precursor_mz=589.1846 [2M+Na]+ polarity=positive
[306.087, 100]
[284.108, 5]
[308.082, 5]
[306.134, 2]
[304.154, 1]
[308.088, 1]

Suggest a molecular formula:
C14H18ClNO3
Instrument:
Bruker timsTOF Pro 2
Which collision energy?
20 eV
Collision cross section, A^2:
232.3
